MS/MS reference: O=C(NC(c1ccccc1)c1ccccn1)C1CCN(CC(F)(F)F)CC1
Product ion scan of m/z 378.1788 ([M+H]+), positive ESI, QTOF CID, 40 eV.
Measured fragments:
LARGE, > 30 %: 168.0813. MEDIUM, 5–30 %: 194.0792 166.0845 167.0735. SMALL, ≤ 5 %: 176.0687.
Ion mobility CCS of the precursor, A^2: 186.6
